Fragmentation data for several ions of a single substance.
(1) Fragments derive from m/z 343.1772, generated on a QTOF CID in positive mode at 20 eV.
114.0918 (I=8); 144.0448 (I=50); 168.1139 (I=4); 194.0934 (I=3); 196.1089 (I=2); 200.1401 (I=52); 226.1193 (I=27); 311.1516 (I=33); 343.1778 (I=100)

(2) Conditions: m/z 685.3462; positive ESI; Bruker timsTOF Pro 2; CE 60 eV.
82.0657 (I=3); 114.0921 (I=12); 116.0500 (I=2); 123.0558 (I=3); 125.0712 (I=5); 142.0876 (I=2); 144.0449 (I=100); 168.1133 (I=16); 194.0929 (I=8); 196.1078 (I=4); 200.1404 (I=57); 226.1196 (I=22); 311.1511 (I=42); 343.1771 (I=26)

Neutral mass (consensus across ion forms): 342.1699 from 343.1772 as [M+H]+; 342.1695 from 685.3462 as [2M+H]+
1. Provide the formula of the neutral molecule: C18H22N4O3
2. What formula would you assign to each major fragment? from the [2M+H]+ precursor, 343.1771 C18H23N4O3+, 311.1511 C17H19N4O2+, 226.1196 C10H16N3O3+, 200.1404 C9H18N3O2+, 144.0449 C9H6NO+
3. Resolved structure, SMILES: COCCN1C(=O)NC2CN(C(=O)c3cc4ccccc4[nH]3)CCC21
4. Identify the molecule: (3aR,7aS)-5-(1H-indole-2-carbonyl)-1-(2-methoxyethyl)-octahydro-1H-imidazo[4,5-c]pyridin-2-one
